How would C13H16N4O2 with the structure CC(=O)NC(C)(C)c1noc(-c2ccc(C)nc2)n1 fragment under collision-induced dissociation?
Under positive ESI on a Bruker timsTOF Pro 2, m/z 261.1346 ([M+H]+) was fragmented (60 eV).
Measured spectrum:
mz,intensity,formula
65.0394,102,
90.0336,32,C6H4N+
92.0500,999,C6H6N+
93.0582,159,C6H7N+
119.0555,21,
119.0613,112,
120.0439,119,
144.0581,20,
